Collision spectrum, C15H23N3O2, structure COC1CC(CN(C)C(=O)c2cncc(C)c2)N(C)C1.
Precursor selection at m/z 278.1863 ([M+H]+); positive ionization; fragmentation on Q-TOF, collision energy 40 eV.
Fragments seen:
- Small (up to 5%): 84.082 [C5H10N+] / 85.066 [C5H9O+] / 88.077 [C4H10NO+] / 100.077 [C5H10NO+] / 114.092 [C6H12NO+]
- Medium (5 to 30%): 79.055 [C6H7+] / 80.050 [C5H6N+] / 81.058 [C5H7N+] / 82.066 [C5H8N+] / 122.061 [C7H8NO+] / 151.087 [C8H11N2O+]
- Large (over 30%): 92.051 [C6H6N+] / 94.066 [C6H8N+] / 96.082 [C6H10N+] / 120.045 [C7H6NO+] / 128.108 [C7H14NO+]
